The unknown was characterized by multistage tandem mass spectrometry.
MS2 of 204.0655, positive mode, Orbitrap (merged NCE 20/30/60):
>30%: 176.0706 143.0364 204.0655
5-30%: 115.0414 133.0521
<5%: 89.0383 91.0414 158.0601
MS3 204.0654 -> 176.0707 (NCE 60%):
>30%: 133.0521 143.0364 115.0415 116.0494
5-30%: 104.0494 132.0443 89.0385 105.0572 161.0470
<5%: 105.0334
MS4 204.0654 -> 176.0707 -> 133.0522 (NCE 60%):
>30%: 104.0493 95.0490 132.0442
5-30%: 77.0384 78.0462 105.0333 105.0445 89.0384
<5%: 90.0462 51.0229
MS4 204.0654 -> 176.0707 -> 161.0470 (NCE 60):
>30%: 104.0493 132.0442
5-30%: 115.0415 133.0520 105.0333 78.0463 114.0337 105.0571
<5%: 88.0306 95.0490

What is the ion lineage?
C11H10NO3+ -(CO)-> C10H10NO2+ -(C2H3O)-> C8H7NO+
C11H10NO3+ -(CO)-> C10H10NO2+ -(CH3)-> C9H7NO2+
1. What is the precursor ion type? [M+H]+
2. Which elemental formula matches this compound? C11H9NO3
3. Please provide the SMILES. COc1nc(C(=O)O)cc2ccccc12
